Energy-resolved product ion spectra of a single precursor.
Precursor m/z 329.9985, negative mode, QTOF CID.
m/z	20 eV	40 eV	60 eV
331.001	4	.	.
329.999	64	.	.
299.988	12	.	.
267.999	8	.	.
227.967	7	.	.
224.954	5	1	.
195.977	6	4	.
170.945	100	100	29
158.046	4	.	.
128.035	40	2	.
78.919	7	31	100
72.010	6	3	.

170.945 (C6H4BrO-) is most intense at low collision energy but is overtaken by 78.919 (Br-) at high collision energy.
Ion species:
[M-H]-
Anyone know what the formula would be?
C12H14BrNO5
What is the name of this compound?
2-[2-(2-bromophenoxy)propanamido]-3-hydroxypropanoic acid
Identify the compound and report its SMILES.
c1ccc(Br)c(OC(C)C(=O)NC(CO)C(=O)O)c1
